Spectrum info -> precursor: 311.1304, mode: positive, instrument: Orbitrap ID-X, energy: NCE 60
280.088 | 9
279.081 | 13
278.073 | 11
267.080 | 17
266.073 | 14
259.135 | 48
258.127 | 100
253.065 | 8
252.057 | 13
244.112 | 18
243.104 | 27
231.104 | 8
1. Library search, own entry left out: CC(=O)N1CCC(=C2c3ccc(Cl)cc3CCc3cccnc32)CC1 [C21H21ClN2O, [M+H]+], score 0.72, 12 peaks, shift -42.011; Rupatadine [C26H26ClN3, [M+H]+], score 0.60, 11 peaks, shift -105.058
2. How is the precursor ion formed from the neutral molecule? [M+H]+
3. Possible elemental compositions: C11H23ClN4O2S (+0.3 ppm), C14H24F2OS2 (-1.7 ppm), C19H19ClN2 (-1.8 ppm), C15H20FN2O2P (-4.9 ppm); 19 CHNOPSFCl formulas within 5 ppm
4. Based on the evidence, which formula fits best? C19H19ClN2
5. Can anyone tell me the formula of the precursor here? C19H20ClN2+
6. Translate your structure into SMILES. Clc1ccc2c(c1)CCc1cccnc1C2=C1CCNCC1
7. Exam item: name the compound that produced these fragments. Desloratadine
